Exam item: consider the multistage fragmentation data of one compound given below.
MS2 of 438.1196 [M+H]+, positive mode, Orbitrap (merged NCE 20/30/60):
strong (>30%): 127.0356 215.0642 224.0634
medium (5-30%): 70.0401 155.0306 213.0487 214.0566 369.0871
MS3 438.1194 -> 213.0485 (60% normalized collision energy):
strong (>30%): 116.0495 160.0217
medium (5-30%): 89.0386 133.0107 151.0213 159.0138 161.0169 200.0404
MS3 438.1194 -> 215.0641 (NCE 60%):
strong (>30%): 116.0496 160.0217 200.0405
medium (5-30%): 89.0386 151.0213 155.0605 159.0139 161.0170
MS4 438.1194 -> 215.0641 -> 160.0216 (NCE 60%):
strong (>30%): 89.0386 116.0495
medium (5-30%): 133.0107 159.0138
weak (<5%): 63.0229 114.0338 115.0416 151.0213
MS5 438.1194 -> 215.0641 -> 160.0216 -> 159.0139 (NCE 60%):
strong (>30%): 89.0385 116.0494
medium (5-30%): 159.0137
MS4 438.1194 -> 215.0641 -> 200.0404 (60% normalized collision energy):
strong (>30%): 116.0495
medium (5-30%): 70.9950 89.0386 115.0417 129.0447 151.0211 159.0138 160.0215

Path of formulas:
C22H18F2N5OS+ -(C10H9F2N3O)-> C12H9N2S+
C22H18F2N5OS+ -(C10H7F2N3O)-> C12H11N2S+ -(C3H5N)-> C9H6NS+ -(H)-> C9H5NS+
C22H18F2N5OS+ -(C10H7F2N3O)-> C12H11N2S+ -(CH3)-> C11H8N2S+
Q: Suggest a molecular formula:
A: C22H17F2N5OS
Q: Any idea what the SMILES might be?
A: CC(c1nc(-c2ccc(C#N)cc2)cs1)C(O)(Cn1cncn1)c1ccc(F)cc1F
Q: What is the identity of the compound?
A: Ravuconazole
